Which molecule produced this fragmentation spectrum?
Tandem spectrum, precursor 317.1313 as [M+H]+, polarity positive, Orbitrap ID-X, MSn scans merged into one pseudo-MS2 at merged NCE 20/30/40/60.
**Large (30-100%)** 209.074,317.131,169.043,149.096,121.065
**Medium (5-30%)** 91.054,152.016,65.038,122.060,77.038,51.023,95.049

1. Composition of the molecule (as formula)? C17H20N2O2S
2. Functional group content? thioether, benzene ring, pyrimidine
3. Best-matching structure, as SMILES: Cc1ccc(OCCCSc2nc(=O)c3c([nH]2)CCC3)cc1
